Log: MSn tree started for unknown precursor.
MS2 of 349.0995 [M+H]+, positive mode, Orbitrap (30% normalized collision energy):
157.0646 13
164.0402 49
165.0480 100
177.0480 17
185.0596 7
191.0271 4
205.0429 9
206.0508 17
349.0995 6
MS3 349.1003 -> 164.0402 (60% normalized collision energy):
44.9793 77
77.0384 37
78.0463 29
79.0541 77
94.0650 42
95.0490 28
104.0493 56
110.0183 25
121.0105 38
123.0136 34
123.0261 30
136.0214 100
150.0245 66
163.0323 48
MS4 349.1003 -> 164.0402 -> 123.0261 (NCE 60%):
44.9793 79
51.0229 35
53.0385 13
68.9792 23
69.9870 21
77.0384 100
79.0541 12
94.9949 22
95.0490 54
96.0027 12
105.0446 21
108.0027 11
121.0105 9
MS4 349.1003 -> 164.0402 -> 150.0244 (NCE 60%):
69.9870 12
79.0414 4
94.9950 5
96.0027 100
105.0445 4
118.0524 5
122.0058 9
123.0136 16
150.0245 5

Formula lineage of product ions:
C20H17N2O2S+ -(C12H9O2)-> C8H8N2S+ -(CHN2)-> C7H7S+
C20H17N2O2S+ -(C12H9O2)-> C8H8N2S+ -(CH2)-> C7H6N2S+
Formula: C20H16N2O2S
Smiles: c1(OCC(=O)Nc2nc3ccc(C)cc3s2)cccc2ccccc12
